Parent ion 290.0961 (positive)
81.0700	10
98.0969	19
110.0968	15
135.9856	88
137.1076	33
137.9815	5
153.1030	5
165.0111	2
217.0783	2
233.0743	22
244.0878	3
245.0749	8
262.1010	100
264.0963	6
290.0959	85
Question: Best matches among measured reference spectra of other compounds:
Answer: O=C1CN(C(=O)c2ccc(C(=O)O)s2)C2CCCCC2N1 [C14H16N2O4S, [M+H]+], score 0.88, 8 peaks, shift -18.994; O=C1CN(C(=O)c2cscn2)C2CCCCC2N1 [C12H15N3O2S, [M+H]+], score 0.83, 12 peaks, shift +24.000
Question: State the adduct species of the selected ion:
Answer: [M+H]+
Question: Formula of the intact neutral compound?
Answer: C14H15N3O2S
Question: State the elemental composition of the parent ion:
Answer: C14H16N3O2S+
Question: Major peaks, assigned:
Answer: 262.1010 C13H16N3OS+; 245.0749 C13H13N2OS+; 233.0743 C12H13N2OS+; 137.1076 C8H13N2+; 135.9856 C6H2NOS+; 110.0968 C7H12N+; 98.0969 C6H12N+; 81.0700 C6H9+
Question: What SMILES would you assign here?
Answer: N#Cc1csc(C(=O)N2CC(=O)NC3CCCCC32)c1
Question: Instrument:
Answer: Bruker timsTOF Pro 2
Question: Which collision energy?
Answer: 20 eV
Question: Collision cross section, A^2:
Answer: 173.2
